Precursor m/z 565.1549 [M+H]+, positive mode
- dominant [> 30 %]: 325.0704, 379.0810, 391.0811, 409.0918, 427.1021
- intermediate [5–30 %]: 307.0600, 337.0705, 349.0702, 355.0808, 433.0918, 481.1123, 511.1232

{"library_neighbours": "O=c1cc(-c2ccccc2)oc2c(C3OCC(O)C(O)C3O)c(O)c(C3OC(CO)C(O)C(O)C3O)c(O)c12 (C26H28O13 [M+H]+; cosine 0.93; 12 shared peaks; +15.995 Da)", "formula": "C26H28O14", "precursor_ion": "C26H29O14+", "fragments": "511.1232 C26H23O11+; 427.1021 C22H19O9+; 409.0918 C22H17O8+; 391.0811 C22H15O7+; 379.0810 C21H15O7+; 349.0702 C20H13O6+; 337.0705 C19H13O6+; 325.0704 C18H13O6+", "np_class": "Shikimates and Phenylpropanoids > Flavonoids > Flavones", "name": "Vicenin-1", "smiles": "O=c1cc(-c2ccc(O)cc2)oc2c(C3OC(CO)C(O)C(O)C3O)c(O)c(C3OCC(O)C(O)C3O)c(O)c12", "reported_from": "Passiflora incarnata, Vicia faba and others", "instrument": "Orbitrap ID-X", "collision_energy": "30% (normalized)"}
